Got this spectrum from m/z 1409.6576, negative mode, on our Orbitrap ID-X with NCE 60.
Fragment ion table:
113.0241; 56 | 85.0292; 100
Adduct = [M-H]-
Formula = C66H106O32
Precursor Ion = C66H105O32-
Fragments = 113.0241 C5H5O3-; 85.0292 C4H5O2-
Class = Terpene glycosides
Smiles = CC1OC(OC2C(C)OC(OC3C(OC(=O)C45CCC(C)(C)CC4C4=CCC6C7(C)CCC(OC8OC(C(=O)O)C(O)C(O)C8OC8OC(CO)C(O)C(OC9OC(C)C(O)C(O)C9O)C8O)C(C)(CO)C7CCC6(C)C4(C)CC5)OC(CO)C(O)C3O)C(O)C2O)C(O)C(O)C1O
